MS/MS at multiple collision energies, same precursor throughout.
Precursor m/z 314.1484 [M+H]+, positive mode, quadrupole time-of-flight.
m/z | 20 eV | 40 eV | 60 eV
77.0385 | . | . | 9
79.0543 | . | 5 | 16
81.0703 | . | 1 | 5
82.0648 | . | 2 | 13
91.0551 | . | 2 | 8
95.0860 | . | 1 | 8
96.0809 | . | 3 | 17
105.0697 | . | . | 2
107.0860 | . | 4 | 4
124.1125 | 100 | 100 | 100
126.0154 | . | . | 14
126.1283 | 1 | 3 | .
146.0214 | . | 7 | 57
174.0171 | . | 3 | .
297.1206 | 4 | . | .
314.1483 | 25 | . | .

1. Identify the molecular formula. C15H18F3N3O
2. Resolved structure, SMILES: NC1CC12CCC(NC(=O)c1cc(C(F)(F)F)ccn1)CC2
